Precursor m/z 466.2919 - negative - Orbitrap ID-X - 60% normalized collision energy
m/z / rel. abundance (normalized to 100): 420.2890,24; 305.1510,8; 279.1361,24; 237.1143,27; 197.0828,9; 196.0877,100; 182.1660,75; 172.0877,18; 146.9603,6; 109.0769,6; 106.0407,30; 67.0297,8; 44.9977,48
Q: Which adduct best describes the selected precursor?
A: [M+HCOO]-
Q: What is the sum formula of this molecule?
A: C24H35N7
Q: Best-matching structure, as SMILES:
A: N(c1ccc2nc(C)cc(N)c2c1)c1cc(C)nc(NC(C)CCCN(CC)CC)n1
